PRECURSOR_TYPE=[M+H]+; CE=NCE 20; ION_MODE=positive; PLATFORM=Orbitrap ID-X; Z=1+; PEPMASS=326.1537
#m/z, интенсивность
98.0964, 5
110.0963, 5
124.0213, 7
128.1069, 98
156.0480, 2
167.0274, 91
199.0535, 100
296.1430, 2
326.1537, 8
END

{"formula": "C15H23N3O3S", "fragments": "199.0535 C8H11N2O2S+, 167.0274 C7H7N2OS+, 128.1069 C7H14NO+, 124.0213 C6H6NS+, 110.0963 C7H12N+, 98.0964 C6H12N+", "groups": "methoxy; urea; piperidine; thiazole", "smiles": "COC(C)c1nc(CNC(=O)N2CCC3(CCO3)CC2)cs1", "name": "N-{[2-(1-methoxyethyl)-1,3-thiazol-4-yl]methyl}-1-oxa-7-azaspiro[3.5]nonane-7-carboxamide"}
